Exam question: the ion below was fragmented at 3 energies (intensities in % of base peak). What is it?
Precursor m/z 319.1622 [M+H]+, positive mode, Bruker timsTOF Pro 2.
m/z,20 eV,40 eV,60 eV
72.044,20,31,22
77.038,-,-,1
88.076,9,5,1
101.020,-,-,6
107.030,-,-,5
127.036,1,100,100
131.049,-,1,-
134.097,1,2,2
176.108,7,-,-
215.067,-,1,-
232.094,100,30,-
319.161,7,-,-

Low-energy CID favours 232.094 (C14H12F2N+), whereas high-energy CID favours 127.036 (C7H5F2+).
Assigned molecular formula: C18H20F2N2O. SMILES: CN(C)C(=O)CC(NCc1cc(F)cc(F)c1)c1ccccc1.
